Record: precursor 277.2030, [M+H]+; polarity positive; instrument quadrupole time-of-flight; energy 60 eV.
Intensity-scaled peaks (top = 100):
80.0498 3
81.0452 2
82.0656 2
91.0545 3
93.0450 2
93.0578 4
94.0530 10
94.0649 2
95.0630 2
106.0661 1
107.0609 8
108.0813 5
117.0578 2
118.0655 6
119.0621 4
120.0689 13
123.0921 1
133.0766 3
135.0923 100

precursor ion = C15H25N4O+
formula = C15H24N4O
rdbe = 6
groups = urea, imidazole
smiles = O=C(NCc1cn2c(n1)CCCC2)NCC1CCCC1
